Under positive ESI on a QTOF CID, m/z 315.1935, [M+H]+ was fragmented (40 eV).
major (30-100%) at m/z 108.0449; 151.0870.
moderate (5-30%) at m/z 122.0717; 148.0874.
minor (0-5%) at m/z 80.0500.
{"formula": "C16H22N6O", "groups": "amide; tertiary amine; piperazine; pyrimidine", "smiles": "C1CN(c2ncccn2)CCN1CCNC(=O)c1cccn1C"}
